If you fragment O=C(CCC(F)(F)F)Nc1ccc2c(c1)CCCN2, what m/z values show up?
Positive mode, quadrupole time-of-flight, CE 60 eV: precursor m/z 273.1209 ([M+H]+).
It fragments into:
77.021/58 <C3H3F2+>; 77.040/25; 80.050/6; 82.053/10; 93.058/22 <C6H7N+>; 94.066/58; 97.026/26 <C3H4F3+>; 104.050/7 <C7H6N+>; 108.068/8 <C6H8N2+>; 117.058/8; 121.077/100 <C7H9N2+>; 125.021/11 <C4H4F3O+>
